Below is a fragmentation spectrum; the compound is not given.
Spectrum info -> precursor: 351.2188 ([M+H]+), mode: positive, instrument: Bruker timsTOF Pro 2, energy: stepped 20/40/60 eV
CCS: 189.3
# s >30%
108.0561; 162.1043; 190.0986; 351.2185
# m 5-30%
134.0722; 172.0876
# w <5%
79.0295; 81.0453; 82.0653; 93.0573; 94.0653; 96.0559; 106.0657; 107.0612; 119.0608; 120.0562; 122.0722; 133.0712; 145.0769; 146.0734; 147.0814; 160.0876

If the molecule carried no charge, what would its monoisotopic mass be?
350.2107
Any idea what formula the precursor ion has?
C21H27N4O+
Major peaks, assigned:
190.0986 C10H12N3O+, 172.0876 C10H10N3+, 162.1043 C9H12N3+, 134.0722 C7H8N3+, 108.0561 C5H6N3+
State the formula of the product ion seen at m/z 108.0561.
C5H6N3+
Interpret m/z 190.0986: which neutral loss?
C11H15N
Determine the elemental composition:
C21H26N4O
Ring/double-bond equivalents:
11
Substructure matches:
amide, aniline nitrogen, benzene ring, piperidine
Assigned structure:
O=C(C1CCN(c2cnccn2)CC1)N(CC1CCC1)c1ccccc1
What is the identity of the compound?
N-(cyclobutylmethyl)-N-phenyl-1-(pyrazin-2-yl)piperidine-4-carboxamide
